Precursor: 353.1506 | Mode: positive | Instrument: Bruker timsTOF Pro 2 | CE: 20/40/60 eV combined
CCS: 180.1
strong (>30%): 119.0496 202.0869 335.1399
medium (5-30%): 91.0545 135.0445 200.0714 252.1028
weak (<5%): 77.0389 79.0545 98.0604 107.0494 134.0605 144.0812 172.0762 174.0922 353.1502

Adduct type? [M+H]+
Predicted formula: C20H20N2O4
Which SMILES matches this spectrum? c1(CN2CCCC2=O)cccc(C(=O)NCc2cccc(C(=O)O)c2)c1
State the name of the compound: 3-[({3-[(2-oxopyrrolidin-1-yl)methyl]phenyl}formamido)methyl]benzoic acid
